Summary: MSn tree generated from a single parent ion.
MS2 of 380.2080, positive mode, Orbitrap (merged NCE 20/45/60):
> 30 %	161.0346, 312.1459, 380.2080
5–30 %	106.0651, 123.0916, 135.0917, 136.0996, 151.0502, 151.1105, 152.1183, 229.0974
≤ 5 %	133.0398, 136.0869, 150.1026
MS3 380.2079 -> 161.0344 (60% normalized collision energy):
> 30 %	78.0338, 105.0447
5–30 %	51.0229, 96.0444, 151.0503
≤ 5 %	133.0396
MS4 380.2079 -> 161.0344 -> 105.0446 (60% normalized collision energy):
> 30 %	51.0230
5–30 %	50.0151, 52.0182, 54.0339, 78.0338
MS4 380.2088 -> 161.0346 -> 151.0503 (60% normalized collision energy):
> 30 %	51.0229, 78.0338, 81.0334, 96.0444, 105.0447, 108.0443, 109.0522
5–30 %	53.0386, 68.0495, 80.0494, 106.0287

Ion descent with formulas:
C21H26N5O2+ -(C13H21N3)-> C8H5N2O2+ -(C2O2)-> C6H5N2+
{"adduct": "[M+H]+", "formula": "C21H25N5O2", "name": "1-cyclopentyl-N-{[2-(dimethylamino)pyridin-4-yl]methyl}-2-oxo-2,3-dihydro-1H-1,3-benzodiazole-5-carboxamide", "smiles": "C1CCC(n2c(=O)[nH]c3cc(C(=O)NCc4ccnc(N(C)C)c4)ccc32)C1"}
